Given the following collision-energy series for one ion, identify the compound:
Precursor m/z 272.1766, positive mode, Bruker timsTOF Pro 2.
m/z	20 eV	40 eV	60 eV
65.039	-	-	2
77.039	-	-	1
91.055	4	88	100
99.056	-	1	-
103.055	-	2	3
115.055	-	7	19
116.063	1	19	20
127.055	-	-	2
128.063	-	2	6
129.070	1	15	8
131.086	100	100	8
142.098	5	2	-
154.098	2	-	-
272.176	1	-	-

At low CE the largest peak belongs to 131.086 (C10H11+); by high CE, 91.055 (C7H7+) is largest.
Which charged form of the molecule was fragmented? [M+H]+. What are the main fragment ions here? 131.086 C10H11+; 129.070 C10H9+; 116.063 C9H8+; 115.055 C9H7+; 91.055 C7H7+. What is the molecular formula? C16H21N3O. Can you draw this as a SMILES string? O=C1NCC2CN(CC(C)=Cc3ccccc3)CCN12. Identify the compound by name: 7-(2-methyl-3-phenylprop-2-en-1-yl)-octahydroimidazo[1,5-a]pyrazin-3-one.
